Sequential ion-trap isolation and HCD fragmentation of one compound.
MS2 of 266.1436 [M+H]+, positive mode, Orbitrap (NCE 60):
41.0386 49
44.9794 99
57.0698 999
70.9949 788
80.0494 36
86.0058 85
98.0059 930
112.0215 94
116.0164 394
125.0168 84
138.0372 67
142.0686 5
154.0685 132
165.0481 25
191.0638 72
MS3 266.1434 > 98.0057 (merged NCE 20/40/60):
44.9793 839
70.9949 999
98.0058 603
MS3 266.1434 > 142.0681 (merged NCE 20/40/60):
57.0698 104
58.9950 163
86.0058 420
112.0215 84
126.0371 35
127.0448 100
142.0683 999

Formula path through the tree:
C12H20N5S+ -(C8H16N4)-> C4H4NS+
C12H20N5S+ -(C5H8N4)-> C7H12NS+
Write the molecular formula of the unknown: C12H19N5S
Structure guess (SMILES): CC(N)c1cn(Cc2csc(C(C)(C)C)n2)nn1
